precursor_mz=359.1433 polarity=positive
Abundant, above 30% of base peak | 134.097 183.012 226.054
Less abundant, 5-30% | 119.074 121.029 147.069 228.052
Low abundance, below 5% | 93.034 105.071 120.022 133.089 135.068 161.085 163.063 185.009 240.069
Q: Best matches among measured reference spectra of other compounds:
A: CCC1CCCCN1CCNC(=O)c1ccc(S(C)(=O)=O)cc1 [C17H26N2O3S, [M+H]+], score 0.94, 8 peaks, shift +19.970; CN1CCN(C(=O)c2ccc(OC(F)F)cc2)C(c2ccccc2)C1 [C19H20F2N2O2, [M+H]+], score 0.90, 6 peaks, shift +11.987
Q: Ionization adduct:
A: [M+H]+
Q: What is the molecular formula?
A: C19H22N2O3S
Q: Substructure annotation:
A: amide; sulfone; tertiary amine; benzene ring; piperazine
Q: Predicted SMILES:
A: CN1CCN(C(=O)c2ccc(S(C)(=O)=O)cc2)C(c2ccccc2)C1
Q: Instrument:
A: Bruker timsTOF Pro 2
Q: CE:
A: 40 eV
Q: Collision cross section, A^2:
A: 194.6
